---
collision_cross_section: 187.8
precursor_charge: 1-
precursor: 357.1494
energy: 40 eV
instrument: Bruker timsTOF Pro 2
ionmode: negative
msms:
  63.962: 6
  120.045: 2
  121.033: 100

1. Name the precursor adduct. [M+HCOO]-
2. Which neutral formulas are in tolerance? C15H24N2O3S (+1.4 ppm), C11H23F2N4O2P (-4.7 ppm), C12H22F2N2O5 (+4.9 ppm); 36 CHNOPSFCl formulas within 10 ppm
3. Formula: C15H24N2O3S
4. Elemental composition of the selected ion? C16H25N2O5S-
5. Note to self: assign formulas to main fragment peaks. 121.033 C4H9O2S-; 63.962 O2S-
6. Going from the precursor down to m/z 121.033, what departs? C12H16N2O3
7. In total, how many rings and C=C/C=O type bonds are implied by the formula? 5
8. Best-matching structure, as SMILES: CCC(Nc1ccc(CS(=O)(=O)C(C)(C)C)cc1)C(N)=O
